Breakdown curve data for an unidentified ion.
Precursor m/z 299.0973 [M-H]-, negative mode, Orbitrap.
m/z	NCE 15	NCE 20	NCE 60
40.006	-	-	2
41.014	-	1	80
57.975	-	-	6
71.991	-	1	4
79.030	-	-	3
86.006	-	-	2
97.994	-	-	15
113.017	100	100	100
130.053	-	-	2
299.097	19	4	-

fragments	113.017 C4H5N2S-; 97.994 C3H2N2S-; 41.014 CHN2-
formula	C15H16N4OS
smiles	CCn1cc(NC(=O)Nc2nc(C)cs2)c2ccccc21
